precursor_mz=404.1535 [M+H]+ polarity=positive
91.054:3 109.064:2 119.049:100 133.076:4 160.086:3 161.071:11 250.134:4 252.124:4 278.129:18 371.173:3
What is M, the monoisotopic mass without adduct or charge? 403.1467. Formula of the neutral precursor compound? C22H21N5OS. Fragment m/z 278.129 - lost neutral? C5H6N2S. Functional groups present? amide, thioether, benzene ring, imidazole, pyrimidine. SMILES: O=C(Nc1ccc2c(c1)nc(CSc1nccc(C)n1)n2C)c1ccc(C)cc1. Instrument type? Orbitrap ID-X. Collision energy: NCE 60%.
